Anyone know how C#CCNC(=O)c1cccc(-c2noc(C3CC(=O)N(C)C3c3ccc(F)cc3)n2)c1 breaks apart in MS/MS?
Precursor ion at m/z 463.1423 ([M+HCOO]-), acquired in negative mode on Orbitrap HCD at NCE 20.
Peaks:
strong (>30%): 417.1368 [C23H18FN4O3-] 360.1148 44.9976
medium (5-30%): 205.0773
